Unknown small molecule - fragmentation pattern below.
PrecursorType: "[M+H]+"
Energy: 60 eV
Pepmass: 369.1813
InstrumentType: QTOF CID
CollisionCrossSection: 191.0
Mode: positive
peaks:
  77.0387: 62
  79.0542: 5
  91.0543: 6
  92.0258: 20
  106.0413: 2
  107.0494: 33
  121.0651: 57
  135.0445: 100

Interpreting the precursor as [M+H]+ gives M = 369.1813 - 1.0073, i.e. 368.1740 Da.
Mass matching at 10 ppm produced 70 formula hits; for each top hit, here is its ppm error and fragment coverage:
C21H24N2O4 +1.1 ppm, 100%
C19H29O5P -3.4 ppm, 100%
C20H29ClO4 -3.8 ppm, 100%
Candidates C21H24N2O4 and C19H29O5P share identical fragment coverage; final call C21H24N2O4 (+1.1 ppm, RDBE 11).
Interpreting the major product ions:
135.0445 C8H7O2+, loss of C13H18N2O2; methylenedioxybenzyl or methoxybenzoyl
121.0651 C8H9O+, loss of C13H16N2O3; methoxybenzyl
107.0494 C7H7O+, loss of C14H18N2O3; hydroxybenzyl
92.0258 C6H4O+, loss of C15H21N2O3
91.0543 C7H7+, loss of C14H18N2O4; benzyl/tropylium
79.0542 C6H7+, loss of C15H18N2O4
77.0387 C6H5+, loss of C15H20N2O4; phenyl
Answer: C21H24N2O4, COc1ccc(CC(=O)N2CCN(C(=O)c3ccc(OC)cc3)CC2)cc1
